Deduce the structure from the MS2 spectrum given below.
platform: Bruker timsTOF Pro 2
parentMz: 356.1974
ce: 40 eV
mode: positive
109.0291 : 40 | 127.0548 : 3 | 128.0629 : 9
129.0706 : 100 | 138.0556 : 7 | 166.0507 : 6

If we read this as [M+H]+, the neutral should be 356.1974 - 1.0073 = 355.1901 Da.
Candidates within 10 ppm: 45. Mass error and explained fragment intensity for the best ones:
C20H25N3O3 +1.5 ppm, 100%
C17H26FN3O4 -1.7 ppm, 98%
C18H30NO4P -3.2 ppm, 98%
C17H29N3O3S -8.0 ppm, 98%
Coverage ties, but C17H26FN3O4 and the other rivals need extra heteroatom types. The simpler C20H25N3O3 is right (+1.5 ppm; RDBE 10).
Working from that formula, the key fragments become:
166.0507 C8H8NO3+, loss of C12H18N2
138.0556 C7H8NO2+, loss of C13H18N2O
129.0706 C10H9+, loss of C10H17N3O3
128.0629 C10H8+, loss of C10H18N3O3
109.0291 C6H5O2+, loss of C14H21N3O
Substructures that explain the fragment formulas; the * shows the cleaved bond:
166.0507 *C(=O)CNC(=O)c1ccoc1C
138.0556 *CNC(=O)c1ccoc1C
129.0706 *CC1(*)Cc2ccccc2C1
128.0629 *CC1(*)Cc2ccccc2C1
Thus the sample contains N-{[2-(dimethylamino)-2,3-dihydro-1H-inden-2-yl]methyl}-2-[(2-methylfuran-3-yl)formamido]acetamide (C20H25N3O3), drawn as O=C(CNC(=O)c1ccoc1C)NCC1(N(C)C)Cc2ccccc2C1.
